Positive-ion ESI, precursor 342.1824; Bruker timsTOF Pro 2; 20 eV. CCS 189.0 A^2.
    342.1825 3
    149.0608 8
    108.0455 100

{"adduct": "[M+H]+", "neutral_mass": "341.1739", "candidate_formulas": "C11H25ClFN7O2 (+2.6 ppm), C9H21F6N7 (-3.3 ppm), C19H23N3O3 (+3.5 ppm), C12H28FN5OS2 (+9.4 ppm), C13H28ClN3O5 (+9.9 ppm); 41 CHNOPSFCl formulas within 10 ppm", "formula": "C19H23N3O3", "fragments": "149.0608 C9H9O2+, 108.0455 C6H6NO+", "groups": "amide; methoxy; benzene ring; piperazine", "name": "1-(3-methoxy-4-methylbenzoyl)-4-(1-methyl-1H-pyrrole-3-carbonyl)piperazine", "smiles": "COc1cc(C(=O)N2CCN(C(=O)c3ccn(C)c3)CC2)ccc1C"}
